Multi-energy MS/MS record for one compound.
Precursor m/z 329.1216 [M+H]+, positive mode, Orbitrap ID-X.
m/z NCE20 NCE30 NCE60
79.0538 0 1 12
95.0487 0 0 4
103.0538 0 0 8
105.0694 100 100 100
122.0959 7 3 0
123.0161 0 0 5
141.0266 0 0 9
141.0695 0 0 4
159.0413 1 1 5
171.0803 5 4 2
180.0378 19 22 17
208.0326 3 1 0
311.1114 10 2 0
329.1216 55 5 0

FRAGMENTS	180.0378 C5H5F3N3O+, 105.0694 C8H9+, 79.0538 C6H7+
FORMULA	C14H15F3N4O2
SMILES	Cn1c(C(F)(F)F)nn(CC(=O)NCCc2ccccc2)c1=O
